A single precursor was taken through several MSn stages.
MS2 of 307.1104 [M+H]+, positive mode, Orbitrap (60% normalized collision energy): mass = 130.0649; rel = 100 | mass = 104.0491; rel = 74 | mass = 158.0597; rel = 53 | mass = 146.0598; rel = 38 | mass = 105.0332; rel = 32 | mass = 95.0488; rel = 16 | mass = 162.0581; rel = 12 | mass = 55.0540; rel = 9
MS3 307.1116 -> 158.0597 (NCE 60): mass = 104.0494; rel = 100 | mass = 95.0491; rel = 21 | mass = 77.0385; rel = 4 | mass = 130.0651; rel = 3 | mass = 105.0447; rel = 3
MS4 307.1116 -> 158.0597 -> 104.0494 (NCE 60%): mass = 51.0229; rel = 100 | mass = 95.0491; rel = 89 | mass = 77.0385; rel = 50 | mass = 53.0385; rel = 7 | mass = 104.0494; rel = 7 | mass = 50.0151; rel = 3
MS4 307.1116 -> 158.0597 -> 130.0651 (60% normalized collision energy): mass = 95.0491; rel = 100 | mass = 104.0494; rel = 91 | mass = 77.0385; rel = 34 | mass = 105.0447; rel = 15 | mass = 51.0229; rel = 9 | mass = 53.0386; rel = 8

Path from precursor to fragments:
C15H19N2O3S+ -(C5H11NO2S)-> C10H8NO+ -(C3H2O)-> C7H6N+
C15H19N2O3S+ -(C5H11NO2S)-> C10H8NO+ -(CO)-> C9H8N+
FORMULA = C15H18N2O3S
SMILES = CN(Cc1cnc(-c2ccccc2)o1)C1CCS(=O)(=O)C1
